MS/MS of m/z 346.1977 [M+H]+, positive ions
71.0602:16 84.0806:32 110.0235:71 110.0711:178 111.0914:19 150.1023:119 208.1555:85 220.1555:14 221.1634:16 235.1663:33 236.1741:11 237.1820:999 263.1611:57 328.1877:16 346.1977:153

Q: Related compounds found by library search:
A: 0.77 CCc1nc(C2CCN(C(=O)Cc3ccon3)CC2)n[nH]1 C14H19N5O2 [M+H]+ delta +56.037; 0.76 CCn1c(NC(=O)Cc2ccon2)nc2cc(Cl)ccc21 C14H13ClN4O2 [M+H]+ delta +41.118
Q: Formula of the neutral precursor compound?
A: C16H23N7O2
Q: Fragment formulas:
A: 263.1611 C12H19N6O+; 237.1820 C11H21N6+; 235.1663 C11H19N6+; 208.1555 C10H18N5+; 110.0235 C5H4NO2+; 84.0806 C5H10N+
Q: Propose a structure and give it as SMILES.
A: Cc1oncc1C(=O)NCc1nc(N(C)C)nc(N2CCCCC2)n1
Q: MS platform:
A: Orbitrap ID-X
Q: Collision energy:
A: NCE 45
